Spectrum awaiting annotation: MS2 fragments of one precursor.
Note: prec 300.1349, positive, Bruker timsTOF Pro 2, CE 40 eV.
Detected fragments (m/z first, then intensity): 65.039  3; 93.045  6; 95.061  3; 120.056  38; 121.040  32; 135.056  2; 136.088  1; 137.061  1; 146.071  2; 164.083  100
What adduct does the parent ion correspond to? [M+H]+
What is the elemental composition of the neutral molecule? C16H17N3O3
Molecular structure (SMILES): COc1ccc2c(c1)OCCN(C(=O)c1ccc(C)nn1)C2
